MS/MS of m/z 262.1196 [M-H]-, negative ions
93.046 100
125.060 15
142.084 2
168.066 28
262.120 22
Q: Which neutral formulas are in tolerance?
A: C13H17N3O3 (-0.4 ppm), C10H18FN3O4 (-4.8 ppm), C13H20ClF2N (+6.2 ppm), C11H22NO4P (-6.7 ppm), C12H22ClNO3 (-7.4 ppm); 12 CHNOPSFCl formulas within 10 ppm
Q: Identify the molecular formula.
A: C13H17N3O3
Q: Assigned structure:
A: O=C(Nc1cccnc1)NC1CCC(C(=O)O)CC1
Q: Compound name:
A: 4-{[(pyridin-3-yl)carbamoyl]amino}cyclohexane-1-carboxylic acid
Q: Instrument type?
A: Bruker timsTOF Pro 2
Q: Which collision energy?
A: stepped 20/40/60 eV
Q: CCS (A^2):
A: 164.6
